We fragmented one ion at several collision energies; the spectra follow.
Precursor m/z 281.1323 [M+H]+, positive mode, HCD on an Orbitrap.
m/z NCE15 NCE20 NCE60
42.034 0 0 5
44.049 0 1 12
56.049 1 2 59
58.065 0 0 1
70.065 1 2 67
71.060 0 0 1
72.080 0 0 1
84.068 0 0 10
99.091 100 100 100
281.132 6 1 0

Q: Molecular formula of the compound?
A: C12H14F2N6
Q: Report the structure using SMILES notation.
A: Fc1ccc(-n2nnnc2CN2CCNCC2)cc1F
